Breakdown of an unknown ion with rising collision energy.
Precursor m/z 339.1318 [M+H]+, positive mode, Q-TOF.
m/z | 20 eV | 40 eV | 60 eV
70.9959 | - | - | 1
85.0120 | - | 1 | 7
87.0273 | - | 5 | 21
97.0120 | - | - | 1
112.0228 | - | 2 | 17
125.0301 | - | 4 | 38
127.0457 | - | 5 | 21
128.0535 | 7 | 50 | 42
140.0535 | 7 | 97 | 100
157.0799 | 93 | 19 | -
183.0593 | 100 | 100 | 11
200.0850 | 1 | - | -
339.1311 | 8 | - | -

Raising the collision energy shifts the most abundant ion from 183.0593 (C8H11N2OS+) to 140.0535 (C7H10NS+).
Peak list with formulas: 183.0593 C8H11N2OS+, 157.0799 C7H13N2S+, 140.0535 C7H10NS+, 128.0535 C6H10NS+, 127.0457 C6H9NS+, 125.0301 C6H7NS+, 112.0228 C5H6NS+
What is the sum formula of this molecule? C15H22N4OS2
In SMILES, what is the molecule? C(=O)(NCCc1ncc(CC)s1)NC(C)(C)c1nc(C)cs1
